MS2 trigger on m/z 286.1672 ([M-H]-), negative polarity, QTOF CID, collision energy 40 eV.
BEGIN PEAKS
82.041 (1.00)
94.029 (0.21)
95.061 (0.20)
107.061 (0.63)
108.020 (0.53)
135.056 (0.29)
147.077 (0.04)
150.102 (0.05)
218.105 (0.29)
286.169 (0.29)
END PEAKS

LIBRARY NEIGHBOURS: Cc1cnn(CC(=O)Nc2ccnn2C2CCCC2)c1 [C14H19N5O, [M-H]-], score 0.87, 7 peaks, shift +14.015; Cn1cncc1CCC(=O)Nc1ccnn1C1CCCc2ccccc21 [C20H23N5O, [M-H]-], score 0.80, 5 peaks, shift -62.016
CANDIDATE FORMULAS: C15H21N5O (-0.5 ppm), C15H29NS2 (+1.2 ppm), C12H22FN5O2 (-4.4 ppm), C14H26ClN3O (-6.8 ppm); 10 CHNOPSFCl formulas within 10 ppm
FORMULA: C15H21N5O
SMILES: C1CCC(n2nccc2NC(=O)Cn2nc(C)cc2C)C1
NAME: N-(1-cyclopentyl-1H-pyrazol-5-yl)-2-(3,5-dimethyl-1H-pyrazol-1-yl)acetamide
